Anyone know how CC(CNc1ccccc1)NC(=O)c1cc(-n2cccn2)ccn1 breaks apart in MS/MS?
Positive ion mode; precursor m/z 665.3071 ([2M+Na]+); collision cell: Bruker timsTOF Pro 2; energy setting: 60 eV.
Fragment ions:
+ (≤ 5 %): [149.0716 [C8H9N2O+]	211.0634 [C11H7N4O+]]
+++ (> 30 %): [344.1465 [C18H19N5NaO+]]
CCS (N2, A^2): 235.2
